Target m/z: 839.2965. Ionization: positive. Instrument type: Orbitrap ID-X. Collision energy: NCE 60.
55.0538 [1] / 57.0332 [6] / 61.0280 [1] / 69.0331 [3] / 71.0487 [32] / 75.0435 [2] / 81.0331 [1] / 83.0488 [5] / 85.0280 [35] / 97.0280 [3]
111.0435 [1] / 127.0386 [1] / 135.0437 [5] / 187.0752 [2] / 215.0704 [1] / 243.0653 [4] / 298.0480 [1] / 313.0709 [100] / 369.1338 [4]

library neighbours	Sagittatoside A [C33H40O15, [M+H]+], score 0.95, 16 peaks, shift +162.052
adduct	[M+H]+
formula	C39H50O20
rdbe	15
class	Phenylpropanoids and polyketides > Flavonoids > Flavonoid glycosides
smiles	COc1ccc(-c2oc3c(CC=C(C)C)c(OC4OC(CO)C(O)C(O)C4O)cc(O)c3c(=O)c2OC2OC(C)C(O)C(O)C2OC2OC(CO)C(O)C(O)C2O)cc1
name	Epimedin A
